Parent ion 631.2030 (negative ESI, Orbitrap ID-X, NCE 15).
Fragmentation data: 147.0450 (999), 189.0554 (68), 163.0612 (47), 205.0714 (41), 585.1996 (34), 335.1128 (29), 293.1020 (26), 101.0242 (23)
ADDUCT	[M+HCOO]-
PRECURSOR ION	C31H35O14-
FORMULA	C30H34O12
CLASS	Cinnamic acids and derivatives / Cinnamic acid esters
SMILES	CC1OC(OCC2OC(OC(=O)C=Cc3ccccc3)C(O)C(O)C2O)C(O)C(OC(=O)C=Cc2ccccc2)C1O
